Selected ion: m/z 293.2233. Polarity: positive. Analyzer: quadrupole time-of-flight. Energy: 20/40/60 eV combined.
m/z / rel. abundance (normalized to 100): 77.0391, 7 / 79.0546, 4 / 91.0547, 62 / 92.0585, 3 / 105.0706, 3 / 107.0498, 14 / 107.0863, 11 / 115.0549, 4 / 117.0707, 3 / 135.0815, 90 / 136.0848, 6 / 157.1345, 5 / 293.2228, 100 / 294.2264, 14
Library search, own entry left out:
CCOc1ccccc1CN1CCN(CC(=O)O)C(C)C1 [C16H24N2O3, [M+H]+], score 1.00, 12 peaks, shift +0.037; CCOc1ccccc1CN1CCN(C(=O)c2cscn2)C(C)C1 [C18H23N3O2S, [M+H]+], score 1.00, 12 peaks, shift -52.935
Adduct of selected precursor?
[M+H]+
Empirical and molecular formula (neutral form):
C17H28N2O2
Deduce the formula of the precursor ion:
C17H29N2O2+
Canonical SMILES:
CCOc1ccccc1CN1CCN(CCCO)C(C)C1
